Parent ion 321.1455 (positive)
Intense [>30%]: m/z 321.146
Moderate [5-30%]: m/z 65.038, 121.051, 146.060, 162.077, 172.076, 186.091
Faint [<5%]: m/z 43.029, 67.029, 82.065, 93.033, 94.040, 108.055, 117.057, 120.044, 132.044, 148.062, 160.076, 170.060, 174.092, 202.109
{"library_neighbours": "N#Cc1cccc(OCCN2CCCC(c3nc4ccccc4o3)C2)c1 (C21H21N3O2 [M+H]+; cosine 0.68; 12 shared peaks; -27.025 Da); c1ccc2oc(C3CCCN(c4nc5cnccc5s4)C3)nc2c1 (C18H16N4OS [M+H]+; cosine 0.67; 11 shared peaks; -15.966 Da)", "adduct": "[M+H]+", "candidate_formulas": "C17H16N6O (-1.0 ppm), C7H22F2N8S2 (+1.7 ppm), C15H26FO2PS (+2.2 ppm), C11H21ClF4N4 (-2.7 ppm), C16H20N2O5 (+3.1 ppm); 22 CHNOPSFCl formulas within 5 ppm", "formula": "C17H16N6O", "smiles": "o1c(C2CCCN(c3ccc4nncn4n3)C2)nc2ccccc12", "instrument": "Orbitrap ID-X, MSn scans merged into one pseudo-MS2", "collision_energy": "stepped or merged NCE 20/40/60"}
